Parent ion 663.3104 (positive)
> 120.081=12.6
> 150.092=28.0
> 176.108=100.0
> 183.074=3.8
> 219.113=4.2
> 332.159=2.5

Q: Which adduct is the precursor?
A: [2M+H]+
Q: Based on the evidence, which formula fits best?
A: C15H20F3N3O2
Q: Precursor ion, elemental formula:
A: C30H41F6N6O4+
Q: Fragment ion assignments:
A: 219.113 C12H15N2O2+, 183.074 C6H10F3N2O+, 120.081 C8H10N+
Q: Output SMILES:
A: CCC(=O)Nc1ccc(C(C)NC(=O)NCCC(F)(F)F)cc1
Q: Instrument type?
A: Bruker timsTOF Pro 2
Q: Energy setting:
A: 40 eV
Q: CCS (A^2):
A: 238.8
